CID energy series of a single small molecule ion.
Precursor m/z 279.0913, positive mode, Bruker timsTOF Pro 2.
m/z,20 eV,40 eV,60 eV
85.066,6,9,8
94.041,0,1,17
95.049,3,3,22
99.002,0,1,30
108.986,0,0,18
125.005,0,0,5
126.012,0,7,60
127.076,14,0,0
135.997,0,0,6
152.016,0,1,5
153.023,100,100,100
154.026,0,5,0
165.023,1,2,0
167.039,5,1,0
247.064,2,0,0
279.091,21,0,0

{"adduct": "[M+H]+", "fragments": "153.023 C5H5N4S+; 127.076 C7H11O2+; 95.049 C6H7O+", "formula": "C12H14N4O2S", "smiles": "n1cncc2[nH]c(SCC3(CC(=O)OC)CC3)nc12", "name": "methyl 2-{1-[(7H-purin-8-ylsulfanyl)methyl]cyclopropyl}acetate"}
